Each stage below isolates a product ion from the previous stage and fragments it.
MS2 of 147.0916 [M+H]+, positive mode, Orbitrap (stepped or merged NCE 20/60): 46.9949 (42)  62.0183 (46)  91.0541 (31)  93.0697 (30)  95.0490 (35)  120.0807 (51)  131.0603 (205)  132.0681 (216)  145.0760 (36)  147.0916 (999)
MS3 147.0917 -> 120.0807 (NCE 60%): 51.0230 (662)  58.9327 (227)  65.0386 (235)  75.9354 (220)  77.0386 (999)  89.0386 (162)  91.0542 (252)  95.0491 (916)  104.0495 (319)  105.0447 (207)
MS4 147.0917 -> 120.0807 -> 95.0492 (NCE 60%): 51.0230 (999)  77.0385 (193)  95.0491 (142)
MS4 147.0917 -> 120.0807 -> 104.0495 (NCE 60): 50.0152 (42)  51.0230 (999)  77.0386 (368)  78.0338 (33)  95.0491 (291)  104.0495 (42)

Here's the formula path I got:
C9H11N2+ -(CHN)-> C8H10N+ -(CH4)-> C7H6N+
1. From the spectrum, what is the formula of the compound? C9H10N2
2. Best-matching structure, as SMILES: n1c[nH]c2cc(C)c(C)cc12
3. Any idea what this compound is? 5,6-Dimethylbenzimidazole
